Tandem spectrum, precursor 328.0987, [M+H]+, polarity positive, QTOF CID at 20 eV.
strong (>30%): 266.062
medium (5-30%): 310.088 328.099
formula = C18H14FNO4
smiles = O=C(OCCO)c1ccccc1-c1ncc(-c2ccccc2F)o1
name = 2-hydroxyethyl 2-[5-(2-fluorophenyl)-1,3-oxazol-2-yl]benzoate
